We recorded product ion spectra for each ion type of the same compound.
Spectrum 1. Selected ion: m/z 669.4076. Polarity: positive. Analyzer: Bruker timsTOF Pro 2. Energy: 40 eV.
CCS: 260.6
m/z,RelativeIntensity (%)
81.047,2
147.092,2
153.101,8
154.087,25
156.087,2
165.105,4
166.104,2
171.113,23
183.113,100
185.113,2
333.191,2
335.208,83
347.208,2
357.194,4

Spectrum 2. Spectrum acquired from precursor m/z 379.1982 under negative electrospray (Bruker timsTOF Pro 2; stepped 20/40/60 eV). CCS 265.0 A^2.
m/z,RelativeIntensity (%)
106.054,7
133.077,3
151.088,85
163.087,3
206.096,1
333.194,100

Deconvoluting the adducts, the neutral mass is 334.2002 from 669.4076 as [2M+H]+, 334.2000 from 379.1982 as [M+HCOO]-.
Formula	C17H26N4O3
Fragments	from the [2M+H]+ precursor, 335.208 C17H27N4O3+, 183.113 C9H15N2O2+, 171.113 C8H15N2O2+, 154.087 C8H12NO2+, 153.101 C8H13N2O+
Smiles	O=C(NCC1CCCOC1c1cn[nH]c1)N1CCC2CCC(O)C21
